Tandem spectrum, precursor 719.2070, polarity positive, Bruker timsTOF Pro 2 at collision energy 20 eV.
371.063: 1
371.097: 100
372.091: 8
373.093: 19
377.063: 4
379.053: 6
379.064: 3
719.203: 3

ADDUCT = [2M+Na]+
FORMULA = C16H20N4OS2
